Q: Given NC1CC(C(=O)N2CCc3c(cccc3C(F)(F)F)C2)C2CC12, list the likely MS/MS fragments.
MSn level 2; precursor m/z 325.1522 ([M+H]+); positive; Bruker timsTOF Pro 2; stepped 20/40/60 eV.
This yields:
m/z: 81.0705 Int.: 3 (C6H9+), m/z: 115.0551 Int.: 7, m/z: 116.0625 Int.: 10 (C9H8+), m/z: 140.0504 Int.: 4, m/z: 142.0658 Int.: 3,
m/z: 145.0459 Int.: 12, m/z: 160.0569 Int.: 16, m/z: 161.0640 Int.: 12 (C10H8FN+), m/z: 164.0438 Int.: 10, m/z: 165.0521 Int.: 69,
m/z: 180.0628 Int.: 8, m/z: 183.0426 Int.: 4 (C10H6F3+), m/z: 185.0583 Int.: 82 (C10H8F3+), m/z: 188.0522 Int.: 5 (C11H7FNO+), m/z: 200.0691 Int.: 11 (C10H9F3N+),
m/z: 202.0849 Int.: 6 (C10H11F3N+), m/z: 208.0580 Int.: 51 (C11H8F2NO+), m/z: 228.0640 Int.: 95 (C11H9F3NO+), m/z: 308.1268 Int.: 96 (C17H17F3NO+), m/z: 325.1526 Int.: 100 (C17H20F3N2O+)
Ion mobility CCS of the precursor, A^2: 176.4
